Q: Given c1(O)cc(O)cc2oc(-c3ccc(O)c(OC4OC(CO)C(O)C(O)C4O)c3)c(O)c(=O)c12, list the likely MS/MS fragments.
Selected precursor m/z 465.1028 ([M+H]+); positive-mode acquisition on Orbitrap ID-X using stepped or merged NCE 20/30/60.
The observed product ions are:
69.033(3.2) 73.028(4.9) 85.028(9.8) 97.028(3.4) 127.039(3.2) 137.023(4.2) 153.018(8.7) 229.050(5.2) 244.037(3.1) 290.042(4.4) 301.035(3.5) 303.050(58.9) 317.030(5.4) 318.038(59.8) 333.061(100.0) 465.103(26.3)
